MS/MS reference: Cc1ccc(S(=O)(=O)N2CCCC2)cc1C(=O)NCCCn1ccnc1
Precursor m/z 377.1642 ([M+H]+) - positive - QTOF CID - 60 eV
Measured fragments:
strong (>30%): 119.0498 [C8H7O+] 183.0122 [C8H7O3S+] 135.0449
medium (5-30%): 91.0548 [C7H7+] 252.0698 [C12H14NO3S+] 118.0420 134.0371 175.1003 107.0498 160.1131 [C11H14N+] 146.0609 [C9H8NO+] 133.0292
weak (<5%): 106.0419 79.0549 190.0870 89.0389 [C7H5+]
Collision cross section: 184.6
